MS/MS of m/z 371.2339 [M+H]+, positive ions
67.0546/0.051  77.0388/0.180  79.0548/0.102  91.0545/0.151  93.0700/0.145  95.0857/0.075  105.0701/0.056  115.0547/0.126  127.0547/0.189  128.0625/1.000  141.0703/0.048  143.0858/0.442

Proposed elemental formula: C22H30N2O3
Enter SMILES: CCOC1CC(NC(=O)NC2C3CCc4ccccc4C32)C12CCOCC2
MS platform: Bruker timsTOF Pro 2
CE: 60 eV
CCS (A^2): 188.2
